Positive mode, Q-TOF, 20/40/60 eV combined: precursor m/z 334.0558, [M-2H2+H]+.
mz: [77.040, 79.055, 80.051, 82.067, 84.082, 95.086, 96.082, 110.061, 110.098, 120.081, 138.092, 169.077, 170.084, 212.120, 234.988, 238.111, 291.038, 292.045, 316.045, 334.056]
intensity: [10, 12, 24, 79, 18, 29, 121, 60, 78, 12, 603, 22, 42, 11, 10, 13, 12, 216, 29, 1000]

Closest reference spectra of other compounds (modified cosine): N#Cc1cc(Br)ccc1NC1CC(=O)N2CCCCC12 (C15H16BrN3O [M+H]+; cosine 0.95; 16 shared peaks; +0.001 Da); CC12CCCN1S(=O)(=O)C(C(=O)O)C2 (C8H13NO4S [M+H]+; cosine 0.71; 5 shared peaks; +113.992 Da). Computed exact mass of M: 337.0806. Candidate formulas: C18H18Cl2FN (-0.6 ppm), C16H19NO3S2 (-2.4 ppm), C10H15F4NO7 (+4.0 ppm), C14H18F3NOS2 (+4.8 ppm); 82 CHNOPSFCl formulas within 10 ppm. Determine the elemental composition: C16H19NO3S2. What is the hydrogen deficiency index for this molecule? 8. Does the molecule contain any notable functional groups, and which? sulfonamide; benzene ring; thiophene. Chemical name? N-{[2-(cyclopropylmethoxy)-4-methylphenyl]methyl}thiophene-3-sulfonamide. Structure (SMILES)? Cc1ccc(CNS(=O)(=O)c2ccsc2)c(OCC2CC2)c1.
